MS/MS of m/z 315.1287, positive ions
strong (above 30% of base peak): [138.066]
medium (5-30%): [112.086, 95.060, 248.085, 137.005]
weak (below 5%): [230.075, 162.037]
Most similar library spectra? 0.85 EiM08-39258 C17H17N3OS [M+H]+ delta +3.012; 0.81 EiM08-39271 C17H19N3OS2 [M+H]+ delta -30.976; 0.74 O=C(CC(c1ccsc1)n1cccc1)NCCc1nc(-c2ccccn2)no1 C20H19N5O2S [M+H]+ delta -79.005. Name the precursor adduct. [M+H]+. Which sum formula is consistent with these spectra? C16H18N4OS. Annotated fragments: 248.085 C12H14N3OS+, 230.075 C12H12N3S+, 162.037 C9H8NS+, 138.066 C6H8N3O+, 137.005 C7H5OS+, 112.086 C5H10N3+, 95.060 C5H7N2+. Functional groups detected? amide; thiophene; imidazole. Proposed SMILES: O=C(CC(c1ccsc1)n1cccc1)NCCc1cnc[nH]1. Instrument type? Orbitrap ID-X. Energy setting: NCE 30.
